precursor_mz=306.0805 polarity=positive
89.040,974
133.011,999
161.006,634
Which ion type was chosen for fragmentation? [M+H]+. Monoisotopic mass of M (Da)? 305.0722. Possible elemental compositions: C15H15NO4S (+3.4 ppm), C9H16N5O3PS (+6.8 ppm), C8H16FNO10 (-8.5 ppm); 51 CHNOPSFCl formulas within 10 ppm. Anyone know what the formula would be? C15H15NO4S. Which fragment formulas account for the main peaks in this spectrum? 161.006 C9H5OS+, 133.011 C8H5S+. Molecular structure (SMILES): COC1(C(=O)O)CCN(C(=O)c2csc3ccccc23)C1. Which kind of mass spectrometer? Bruker timsTOF Pro 2. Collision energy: 60 eV.
